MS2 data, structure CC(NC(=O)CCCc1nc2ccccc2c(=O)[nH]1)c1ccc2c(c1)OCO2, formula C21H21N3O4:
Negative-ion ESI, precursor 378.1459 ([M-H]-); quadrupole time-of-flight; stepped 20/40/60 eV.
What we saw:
159.057 85 C9H7N2O-
171.057 34 C10H7N2O-
213.067 5 C12H9N2O2-
378.147 100 C21H20N3O4-
